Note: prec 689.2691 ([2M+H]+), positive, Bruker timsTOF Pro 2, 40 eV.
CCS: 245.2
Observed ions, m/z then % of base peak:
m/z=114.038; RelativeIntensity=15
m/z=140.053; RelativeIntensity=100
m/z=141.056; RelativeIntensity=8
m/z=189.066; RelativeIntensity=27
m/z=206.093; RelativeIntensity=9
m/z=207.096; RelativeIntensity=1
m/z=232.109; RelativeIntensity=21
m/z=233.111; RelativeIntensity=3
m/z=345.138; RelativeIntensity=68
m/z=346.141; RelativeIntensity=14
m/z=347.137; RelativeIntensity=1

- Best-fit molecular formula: C17H20N4O2S
- Give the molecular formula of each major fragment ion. 232.109 C12H14N3O2+, 206.093 C10H12N3O2+, 189.066 C10H9N2O2+, 140.053 C7H10NS+, 114.038 C5H8NS+
- Structure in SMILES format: Cc1nc(C)c(C(C)NC(=O)c2cccc(N3CCNC3=O)c2)s1
- What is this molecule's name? N-[1-(2,4-dimethyl-1,3-thiazol-5-yl)ethyl]-3-(2-oxoimidazolidin-1-yl)benzamide
